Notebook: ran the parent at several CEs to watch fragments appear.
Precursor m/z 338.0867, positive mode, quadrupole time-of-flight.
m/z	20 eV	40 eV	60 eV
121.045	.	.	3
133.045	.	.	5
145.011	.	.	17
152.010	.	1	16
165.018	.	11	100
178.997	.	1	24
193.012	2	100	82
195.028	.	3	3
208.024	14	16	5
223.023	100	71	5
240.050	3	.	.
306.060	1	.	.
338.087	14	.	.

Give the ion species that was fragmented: [M+H]+
Formula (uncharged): C16H16FNO4S
Putative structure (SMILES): COC(=O)c1sc2cccc(F)c2c1CNC(=O)C1CCOC1
Name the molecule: methyl 4-fluoro-3-{[(oxolan-3-yl)formamido]methyl}-1-benzothiophene-2-carboxylate
